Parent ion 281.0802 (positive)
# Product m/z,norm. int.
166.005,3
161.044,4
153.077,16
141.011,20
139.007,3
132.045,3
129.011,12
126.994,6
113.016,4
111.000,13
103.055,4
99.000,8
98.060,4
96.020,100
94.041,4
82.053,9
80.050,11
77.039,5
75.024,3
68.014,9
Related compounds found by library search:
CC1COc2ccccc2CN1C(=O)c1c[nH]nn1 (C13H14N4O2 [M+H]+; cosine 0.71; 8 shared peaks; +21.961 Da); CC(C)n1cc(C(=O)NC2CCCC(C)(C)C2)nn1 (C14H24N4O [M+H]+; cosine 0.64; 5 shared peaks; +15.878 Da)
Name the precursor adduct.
[M+H]+
How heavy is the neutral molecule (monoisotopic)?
280.0727
Formula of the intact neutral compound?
C12H13ClN4O2
Q: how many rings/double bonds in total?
8
Report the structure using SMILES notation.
CC(CNC(=O)c1c[nH]nn1)Oc1ccc(Cl)cc1
Which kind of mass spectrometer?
Bruker timsTOF Pro 2
Which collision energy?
40 eV
CCS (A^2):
166.0
